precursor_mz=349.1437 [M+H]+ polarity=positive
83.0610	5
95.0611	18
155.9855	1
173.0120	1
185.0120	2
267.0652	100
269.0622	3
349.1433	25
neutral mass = 348.1353
formula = C17H21ClN4O2
fragments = 267.0652 C11H12ClN4O2+; 95.0611 C5H7N2+; 83.0610 C4H7N2+
name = 5-chloro-6-(cyclohexyloxy)-N-[(3-methyl-1H-pyrazol-4-yl)methyl]pyridine-3-carboxamide
smiles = Cc1[nH]ncc1CNC(=O)c1cnc(OC2CCCCC2)c(Cl)c1
instrument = Bruker timsTOF Pro 2
collision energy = 20 eV
ccs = 203.0
